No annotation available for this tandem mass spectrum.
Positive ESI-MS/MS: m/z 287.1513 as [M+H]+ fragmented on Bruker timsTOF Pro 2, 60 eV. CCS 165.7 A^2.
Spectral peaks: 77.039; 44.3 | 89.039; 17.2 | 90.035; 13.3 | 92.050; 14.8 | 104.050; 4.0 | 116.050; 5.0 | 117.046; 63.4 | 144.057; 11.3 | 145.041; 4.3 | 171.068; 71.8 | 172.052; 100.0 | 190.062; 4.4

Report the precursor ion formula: C15H19N4O2+
Which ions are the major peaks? 172.052 C9H6N3O+, 171.068 C9H7N4+, 92.050 C6H6N+, 90.035 C6H4N+, 77.039 C6H5+
Are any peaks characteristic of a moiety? 77.039 = phenyl
What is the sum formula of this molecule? C15H18N4O2
Which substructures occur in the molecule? amide; benzene ring
Structure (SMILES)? CC1CCOCCN1C(=O)c1ncn(-c2ccccc2)n1
Compound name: 5-methyl-4-(1-phenyl-1H-1,2,4-triazole-3-carbonyl)-1,4-oxazepane
